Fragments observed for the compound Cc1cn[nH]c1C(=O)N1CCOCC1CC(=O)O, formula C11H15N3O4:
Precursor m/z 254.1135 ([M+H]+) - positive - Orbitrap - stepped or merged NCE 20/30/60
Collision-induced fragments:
ions = [(53.0384,0.076,"C4H5+"),(54.0336,0.065,"C3H4N+"),(81.0444,0.042,"C4H5N2+"),(86.0598,0.191,"C4H8NO+"),(108.0553,0.022,"C5H6N3+"),(109.0395,0.594,"C5H5N2O+"),(127.0500,0.836),(128.0706,0.024,"C6H10NO2+"),(146.0812,0.116,"C6H12NO3+"),(152.0818,0.054,"C7H10N3O+"),(194.0925,1.000,"C9H12N3O2+"),(236.1033,0.196,"C11H14N3O3+"),(254.1139,0.097,"C11H16N3O4+")]
